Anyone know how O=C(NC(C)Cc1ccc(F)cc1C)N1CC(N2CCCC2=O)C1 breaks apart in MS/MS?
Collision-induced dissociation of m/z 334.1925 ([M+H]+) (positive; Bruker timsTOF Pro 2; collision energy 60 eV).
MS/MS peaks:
mz                 Relative intensity
70.0660            21
77.0391            73
79.0546            21
86.0606            146
94.0654            27
96.0814            139
98.0603            49
103.0547           155
112.0764           42
123.0608           1000
124.0765           171
141.1030           30
167.0838           36
CCS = 175.2
